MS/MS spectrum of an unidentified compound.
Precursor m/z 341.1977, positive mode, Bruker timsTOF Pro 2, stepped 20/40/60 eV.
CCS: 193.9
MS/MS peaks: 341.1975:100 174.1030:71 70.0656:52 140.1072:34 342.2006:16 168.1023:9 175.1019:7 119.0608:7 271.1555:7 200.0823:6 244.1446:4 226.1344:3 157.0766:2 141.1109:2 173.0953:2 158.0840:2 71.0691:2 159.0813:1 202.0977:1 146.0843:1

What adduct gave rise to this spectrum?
[M+H]+
Best-fit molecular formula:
C19H24N4O2
Structural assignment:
c1cc(-c2ncc(C)[nH]2)ccc1NC(=O)C1CCCN1C(=O)CCC
